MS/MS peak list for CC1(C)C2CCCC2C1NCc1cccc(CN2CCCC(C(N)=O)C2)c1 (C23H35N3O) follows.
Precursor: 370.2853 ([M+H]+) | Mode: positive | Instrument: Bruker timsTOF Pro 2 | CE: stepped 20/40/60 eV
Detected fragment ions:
370.286: 999, 123.117: 309, 105.070: 297, 81.070: 270, 248.176: 124, 231.150: 87, 79.054: 75, 67.055: 72, 95.086: 40, 120.081: 40, 77.039: 37, 69.070: 31, 103.054: 22
